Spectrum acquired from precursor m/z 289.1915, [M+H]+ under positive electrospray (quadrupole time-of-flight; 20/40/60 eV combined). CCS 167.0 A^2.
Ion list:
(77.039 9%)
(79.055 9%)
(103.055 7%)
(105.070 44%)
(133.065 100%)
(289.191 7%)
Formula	C17H24N2O2
Smiles	Cc1cccc(C)c1C(=O)N1CCCC(CC(N)=O)CC1
Name	2-[1-(2,6-dimethylbenzoyl)azepan-4-yl]acetamide
